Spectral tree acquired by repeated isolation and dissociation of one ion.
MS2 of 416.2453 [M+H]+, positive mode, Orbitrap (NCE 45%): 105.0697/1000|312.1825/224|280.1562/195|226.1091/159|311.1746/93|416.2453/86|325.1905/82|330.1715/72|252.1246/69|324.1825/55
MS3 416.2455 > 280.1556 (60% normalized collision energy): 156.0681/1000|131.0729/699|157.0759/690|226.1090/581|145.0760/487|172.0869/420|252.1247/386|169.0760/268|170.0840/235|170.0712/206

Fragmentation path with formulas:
C25H30N5O+ -(C9H12O)-> C16H18N5+
Anyone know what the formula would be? C25H29N5O
Tentative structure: COCC1CCN(c2nnc(-c3cn(C)c4ccccc34)n2CCc2ccccc2)C1
